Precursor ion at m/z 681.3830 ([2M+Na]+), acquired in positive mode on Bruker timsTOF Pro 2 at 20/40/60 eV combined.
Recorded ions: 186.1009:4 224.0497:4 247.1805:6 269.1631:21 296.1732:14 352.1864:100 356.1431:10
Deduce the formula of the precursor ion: C32H46N14NaO2+. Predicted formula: C16H23N7O. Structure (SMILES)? O=C(CC1CCCC1)N1CCCN(c2ccc3nnnn3n2)CC1. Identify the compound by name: 2-cyclopentyl-1-(4-{[1,2,3,4]tetrazolo[1,5-b]pyridazin-6-yl}-1,4-diazepan-1-yl)ethan-1-one.
